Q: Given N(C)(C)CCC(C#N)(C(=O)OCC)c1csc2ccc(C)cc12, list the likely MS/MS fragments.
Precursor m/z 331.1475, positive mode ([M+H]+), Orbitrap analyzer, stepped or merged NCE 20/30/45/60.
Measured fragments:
<peaks>
peak 44.0494 I=10 "C2H6N+"
peak 58.0650 I=10 "C3H8N+"
peak 143.0855 I=5
peak 148.0341 I=15 "C9H8S+"
peak 161.0419 I=6
peak 171.0265 I=4 "C11H7S+"
peak 172.0342 I=26
peak 173.0421 I=4
peak 175.0578 I=6
peak 176.0655 I=3
peak 185.0420 I=17 "C12H9S+"
peak 186.0500 I=4 "C12H10S+"
peak 187.0576 I=31 "C12H11S+"
peak 213.0372 I=4 "C13H9OS+"
peak 214.0687 I=4 "C13H12NS+"
peak 231.0476 I=50 "C13H11O2S+"
peak 258.0581 I=13 "C14H12NO2S+"
peak 259.1265 I=4 "C15H19N2S+"
peak 286.0896 I=3 "C16H16NO2S+"
peak 331.1470 I=100 "C18H23N2O2S+"
</peaks>
